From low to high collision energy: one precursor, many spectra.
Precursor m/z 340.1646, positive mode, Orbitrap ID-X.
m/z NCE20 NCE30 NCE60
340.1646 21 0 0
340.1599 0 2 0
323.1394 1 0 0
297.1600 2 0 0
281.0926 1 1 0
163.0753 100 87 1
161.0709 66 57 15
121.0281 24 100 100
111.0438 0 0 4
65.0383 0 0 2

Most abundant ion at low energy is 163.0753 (C10H11O2+); at high energy it is 121.0281 (C7H5O2+).
{"adduct": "[M+H]+", "formula": "C19H21N3O3", "smiles": "CC(C)Oc1ccc(C(=O)NCc2cc(-c3ccco3)n(C)n2)cc1"}
